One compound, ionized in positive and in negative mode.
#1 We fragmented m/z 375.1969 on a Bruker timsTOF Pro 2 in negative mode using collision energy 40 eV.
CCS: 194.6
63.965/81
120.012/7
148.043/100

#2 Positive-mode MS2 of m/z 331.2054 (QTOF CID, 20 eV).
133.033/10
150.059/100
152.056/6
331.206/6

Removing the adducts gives 330.1987 from 375.1969 as [M+HCOO]-, 330.1981 from 331.2054 as [M+H]+.
- Candidate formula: C16H30N2O3S
- Label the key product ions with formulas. from the [M+HCOO]- precursor, 148.043 C5H10NO2S-; 120.012 C3H6NO2S-
- 2D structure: CC(CCC1CCCCC1)NC(=O)NCC1CCS(=O)(=O)C1
